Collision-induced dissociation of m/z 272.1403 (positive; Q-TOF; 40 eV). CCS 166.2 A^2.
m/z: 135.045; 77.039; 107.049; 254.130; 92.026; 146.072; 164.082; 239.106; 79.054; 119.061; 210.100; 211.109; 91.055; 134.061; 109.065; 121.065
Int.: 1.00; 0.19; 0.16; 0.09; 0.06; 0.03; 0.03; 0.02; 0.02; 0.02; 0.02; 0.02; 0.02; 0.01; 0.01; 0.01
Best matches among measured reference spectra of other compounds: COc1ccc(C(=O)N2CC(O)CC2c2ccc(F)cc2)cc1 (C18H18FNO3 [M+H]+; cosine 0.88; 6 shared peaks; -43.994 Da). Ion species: [M+H]+. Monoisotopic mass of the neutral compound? 271.1321. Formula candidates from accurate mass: C8H17N9S (+1.0 ppm), C15H17N3O2 (+3.5 ppm), C12H21ClF3N (+5.8 ppm), C10H23FNO4P (-6.8 ppm), C10H17F4N3O (+8.3 ppm); 19 CHNOPSFCl formulas within 10 ppm. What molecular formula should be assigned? C15H17N3O2. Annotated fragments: 254.130 C15H16N3O+, 146.072 C8H8N3+, 135.045 C8H7O2+, 107.049 C7H7O+, 92.026 C4H2N3+, 77.039 C6H5+. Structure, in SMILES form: COc1ccc(C(=O)Nc2[nH]nc(C3CC3)c2C)cc1.
